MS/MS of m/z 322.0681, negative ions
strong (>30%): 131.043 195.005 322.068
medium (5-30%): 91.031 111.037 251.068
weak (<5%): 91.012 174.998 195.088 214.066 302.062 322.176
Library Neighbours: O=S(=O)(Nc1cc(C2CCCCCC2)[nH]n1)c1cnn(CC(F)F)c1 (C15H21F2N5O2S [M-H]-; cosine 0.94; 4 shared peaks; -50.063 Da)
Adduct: [M-H]-
Formula: C11H15F2N3O4S
Precursor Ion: C11H14F2N3O4S-
Neutral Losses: FH (hydrogen fluoride) to 302.062
Smiles: OC(=O)C1CCCCN1S(=O)(=O)c1cnn(CC(F)F)c1
Instrument: Bruker timsTOF Pro 2
Collision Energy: stepped 20/40/60 eV
Ccs: 162.3
